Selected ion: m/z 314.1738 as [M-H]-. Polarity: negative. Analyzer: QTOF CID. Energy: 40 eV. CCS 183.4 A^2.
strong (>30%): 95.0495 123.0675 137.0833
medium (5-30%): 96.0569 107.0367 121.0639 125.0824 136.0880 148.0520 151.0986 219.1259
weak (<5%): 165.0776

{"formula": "C15H21N7O", "fragments": "137.0833 C6H9N4-; 123.0675 C5H7N4-; 96.0569 C4H6N3-", "name": "N-[6-(dimethylamino)pyridin-3-yl]-3,7-dimethyl-5H,6H,7H,8H-[1,2,4]triazolo[4,3-a]pyrazine-6-carboxamide", "smiles": "Cc1nnc2n1CC(C(=O)Nc1ccc(N(C)C)nc1)N(C)C2"}
